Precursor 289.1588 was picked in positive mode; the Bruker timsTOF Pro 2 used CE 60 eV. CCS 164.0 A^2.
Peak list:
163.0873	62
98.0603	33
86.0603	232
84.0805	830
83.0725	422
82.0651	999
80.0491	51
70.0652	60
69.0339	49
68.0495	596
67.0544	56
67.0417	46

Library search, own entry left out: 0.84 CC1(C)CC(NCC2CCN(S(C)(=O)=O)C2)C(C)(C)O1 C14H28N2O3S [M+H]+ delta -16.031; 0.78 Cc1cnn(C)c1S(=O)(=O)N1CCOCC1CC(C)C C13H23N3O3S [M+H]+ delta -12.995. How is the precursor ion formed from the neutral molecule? [M+H]+. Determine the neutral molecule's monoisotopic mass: 288.1508. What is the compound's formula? C13H24N2O3S. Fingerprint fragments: 84.0805 = tetrahydropyridinium (piperidine type); 70.0652 = pyrrolinium (proline/pyrrolidine immonium). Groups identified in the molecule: lactam, sulfonamide, piperidine. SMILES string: CCCCS(=O)(=O)N1CCCC(N2CCCC2=O)C1.
